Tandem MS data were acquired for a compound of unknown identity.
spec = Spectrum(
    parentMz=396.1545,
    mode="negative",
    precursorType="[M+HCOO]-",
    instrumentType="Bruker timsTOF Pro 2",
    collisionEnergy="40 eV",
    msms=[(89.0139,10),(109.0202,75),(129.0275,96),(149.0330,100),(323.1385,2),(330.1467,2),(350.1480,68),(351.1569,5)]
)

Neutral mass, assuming [M+HCOO]-: 396.1545 - 44.9982 = 351.1563 Da.
Candidates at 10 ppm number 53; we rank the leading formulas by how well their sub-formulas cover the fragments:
C18H20F3N3O +1.3 ppm, 100%
C13H18FN9O2 -1.3 ppm, 100%
C15H21F4N3O2 -2.0 ppm, 100%
C16H25N5S2 +3.3 ppm, 100%
Fragment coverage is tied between C18H20F3N3O and C16H25N5S2; the assignment is C18H20F3N3O (+1.3 ppm, RDBE 9).
Taking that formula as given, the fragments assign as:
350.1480 C18H19F3N3O-, loss of formic acid from the adduct (CH2O2)
149.0330 C5H4F3N2-, loss of C14H17NO3
129.0275 C5H3F2N2-, loss of C14H18FNO3
109.0202 C5H2FN2-, loss of C14H19F2NO3
89.0139 C5HN2-, loss of C14H20F3NO3
Fragment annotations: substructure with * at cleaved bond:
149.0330 *c1cnn(CC(F)(F)F)c1
All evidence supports C18H20F3N3O with the connectivity C1CCCC1(CNC(=O)c1cnn(CC(F)(F)F)c1)c1ccccc1.
